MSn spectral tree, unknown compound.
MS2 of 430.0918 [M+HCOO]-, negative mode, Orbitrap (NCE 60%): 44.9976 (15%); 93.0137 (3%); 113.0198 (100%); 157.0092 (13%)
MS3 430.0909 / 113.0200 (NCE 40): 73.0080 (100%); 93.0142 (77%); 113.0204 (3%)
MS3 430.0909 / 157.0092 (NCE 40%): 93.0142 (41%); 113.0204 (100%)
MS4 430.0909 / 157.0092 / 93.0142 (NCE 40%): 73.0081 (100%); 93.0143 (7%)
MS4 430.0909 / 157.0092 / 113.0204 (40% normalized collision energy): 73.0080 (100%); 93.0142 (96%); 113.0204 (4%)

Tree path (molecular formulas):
C19H16F4NO6-, minus C13H13F2NO6 gives C6H3F2-
C19H16F4NO6-, minus C9H14F3NO5 gives C10H2FO-, minus C4O gives C6H2F-
formula: C18H15F4NO4
smiles: O=C(NCCOCCOC(=O)c1ccc(F)c(F)c1)c1ccc(F)c(F)c1
